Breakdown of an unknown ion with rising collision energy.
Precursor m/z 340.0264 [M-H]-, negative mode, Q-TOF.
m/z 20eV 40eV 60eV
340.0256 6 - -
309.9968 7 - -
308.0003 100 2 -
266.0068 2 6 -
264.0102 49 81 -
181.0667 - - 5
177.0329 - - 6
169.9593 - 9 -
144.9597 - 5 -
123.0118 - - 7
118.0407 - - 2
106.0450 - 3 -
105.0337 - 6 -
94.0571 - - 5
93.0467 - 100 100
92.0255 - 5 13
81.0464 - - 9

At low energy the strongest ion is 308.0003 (C13H8Cl2N3O2-), but at high energy 93.0467 (C5H5N2-) outgrows it.
{"fragments": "308.0003 C13H8Cl2N3O2-, 264.0102 C12H8Cl2N3-, 93.0467 C5H5N2-, 92.0255 C4H2N3-", "formula": "C14H13Cl2N3O3", "smiles": "COC(=O)C(NC(=O)c1ccnn1C)c1ccc(Cl)cc1Cl"}
